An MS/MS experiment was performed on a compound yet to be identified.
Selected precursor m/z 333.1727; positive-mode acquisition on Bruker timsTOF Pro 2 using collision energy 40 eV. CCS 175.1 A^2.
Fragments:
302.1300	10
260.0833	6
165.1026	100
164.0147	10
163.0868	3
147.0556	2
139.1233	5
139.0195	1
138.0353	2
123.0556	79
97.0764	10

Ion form [M+H]+; neutral M computed as 333.1727 - 1.0073 = 332.1654.
Accurate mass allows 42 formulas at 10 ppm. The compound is C17H21FN4O2 (+1.7 ppm, 9 rings plus double bonds).
What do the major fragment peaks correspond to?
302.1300 C16H17FN3O2+, loss of methylamine (CH5N)
260.0833 C13H11FN3O2+, loss of C4H11N
165.1026 C9H13N2O+, loss of C8H9FN2O
164.0147 C8H3FNO2+, loss of C9H19N3
139.1233 C8H15N2+, loss of C9H7FN2O2
123.0556 C6H7N2O+, loss of C11H15FN2O
97.0764 C5H9N2+, loss of C12H13FN2O2
Each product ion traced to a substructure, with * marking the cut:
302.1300 *C(=O)c1cc(NC(=O)c2c(C)nn(CCC)c2C)ccc1F
260.0833 *C(=O)c1cc(NC(=O)c2c(C)nn(*)c2C)ccc1F
165.1026 *C(=O)c1c(C)nn(CCC)c1C
164.0147 *C(=O)Nc1ccc(F)c(C(*)=O)c1
Best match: c1(C(=O)Nc2ccc(F)c(C(=O)NC)c2)c(C)nn(CCC)c1C [C17H21FN4O2]
